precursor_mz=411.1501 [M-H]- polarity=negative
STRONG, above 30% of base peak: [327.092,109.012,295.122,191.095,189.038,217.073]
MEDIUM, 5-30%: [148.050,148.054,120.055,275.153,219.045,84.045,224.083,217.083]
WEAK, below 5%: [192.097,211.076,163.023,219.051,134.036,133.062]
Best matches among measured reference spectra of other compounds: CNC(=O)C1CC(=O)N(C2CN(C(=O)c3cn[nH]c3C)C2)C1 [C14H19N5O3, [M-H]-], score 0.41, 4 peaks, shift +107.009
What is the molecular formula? C21H24N4O3S
What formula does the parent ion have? C21H23N4O3S-
Label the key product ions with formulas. 327.092 C16H15N4O2S-, 217.073 C10H9N4O2-, 191.095 C9H11N4O-, 189.038 C11H9OS-, 148.050 C7H6N3O-, 120.055 C6H6N3-, 109.012 C6H5S-, 84.045 C4H6NO-
Proposed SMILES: O=C1CN(c2ccc(NC(=O)c3ccccc3SCC3CCCO3)cn2)CCN1
What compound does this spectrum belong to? 2-{[(oxolan-2-yl)methyl]sulfanyl}-N-[6-(3-oxopiperazin-1-yl)pyridin-3-yl]benzamide
Instrument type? Bruker timsTOF Pro 2
Energy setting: 40 eV
CCS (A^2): 206.0
